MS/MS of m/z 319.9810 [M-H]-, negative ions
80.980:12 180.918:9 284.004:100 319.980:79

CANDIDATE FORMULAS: C11H7Cl2F2N3O2 (-0.2 ppm), C10HF2N7O2S (+0.7 ppm), C9H3ClF3N5O3 (+1.9 ppm), C11H12ClNO4S2 (-4.2 ppm); 37 CHNOPSFCl formulas within 5 ppm
FORMULA: C11H12ClNO4S2
NEUTRAL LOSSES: ClH (hydrogen chloride) to 284.004
SMILES: COC(CNS(=O)(=O)c1ccc(Cl)s1)c1ccco1
INSTRUMENT: Orbitrap ID-X
COLLISION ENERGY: NCE 20
